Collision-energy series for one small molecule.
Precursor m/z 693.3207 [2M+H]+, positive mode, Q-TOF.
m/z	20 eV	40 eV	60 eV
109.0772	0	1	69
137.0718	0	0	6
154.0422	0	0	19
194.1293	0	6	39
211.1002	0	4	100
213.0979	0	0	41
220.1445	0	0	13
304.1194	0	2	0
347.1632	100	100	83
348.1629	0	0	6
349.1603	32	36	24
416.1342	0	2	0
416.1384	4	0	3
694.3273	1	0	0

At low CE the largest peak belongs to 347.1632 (C18H24ClN4O+); by high CE, 211.1002 (C11H16ClN2+) is largest.
{"formula": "C18H23ClN4O", "smiles": "Cc1n[nH]c(C)c1CC(=O)N1CCCN(c2ccccc2Cl)CC1", "name": "1-[4-(2-chlorophenyl)-1,4-diazepan-1-yl]-2-(3,5-dimethyl-1H-pyrazol-4-yl)ethan-1-one"}
